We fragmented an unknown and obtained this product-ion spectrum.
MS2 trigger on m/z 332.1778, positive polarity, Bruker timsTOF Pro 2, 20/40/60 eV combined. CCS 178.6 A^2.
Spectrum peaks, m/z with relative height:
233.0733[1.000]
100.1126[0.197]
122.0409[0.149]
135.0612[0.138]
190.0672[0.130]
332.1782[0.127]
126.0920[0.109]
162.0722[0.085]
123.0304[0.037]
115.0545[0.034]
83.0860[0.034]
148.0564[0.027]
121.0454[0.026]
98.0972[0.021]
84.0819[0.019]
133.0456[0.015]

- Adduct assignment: [M+H]+
- Neutral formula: C18H22FN3O2
- Resolved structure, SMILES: CC1CCCN(C(=O)NCCc2coc(-c3ccc(F)cc3)n2)C1
